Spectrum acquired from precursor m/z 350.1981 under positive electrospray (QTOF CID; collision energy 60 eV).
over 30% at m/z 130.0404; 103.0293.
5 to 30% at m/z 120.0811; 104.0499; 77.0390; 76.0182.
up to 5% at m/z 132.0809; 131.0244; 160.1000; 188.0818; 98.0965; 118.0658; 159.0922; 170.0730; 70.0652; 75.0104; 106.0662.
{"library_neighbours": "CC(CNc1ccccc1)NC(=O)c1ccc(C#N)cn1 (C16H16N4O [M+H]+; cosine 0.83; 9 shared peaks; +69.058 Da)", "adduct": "[M+H]+", "formula": "C20H23N5O", "precursor_ion": "C20H24N5O+", "smiles": "CC(CN1CCN(c2ccccc2)CC1)NC(=O)c1ccc(C#N)cn1", "name": "5-cyano-N-[1-(4-phenylpiperazin-1-yl)propan-2-yl]pyridine-2-carboxamide"}
